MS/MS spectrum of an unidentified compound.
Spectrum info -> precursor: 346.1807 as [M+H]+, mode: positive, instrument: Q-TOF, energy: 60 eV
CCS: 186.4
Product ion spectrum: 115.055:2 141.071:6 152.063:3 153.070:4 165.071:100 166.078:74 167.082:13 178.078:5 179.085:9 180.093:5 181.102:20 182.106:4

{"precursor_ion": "C23H24NO2+", "fragments": "181.102 C14H13+, 166.078 C13H10+, 165.071 C13H9+", "formula": "C23H23NO2", "rdbe": "13", "groups": "carboxylic acid, secondary amine, benzene ring", "smiles": "Cc1ccc(-c2cccc(CNC(Cc3ccccc3)C(=O)O)c2)cc1"}
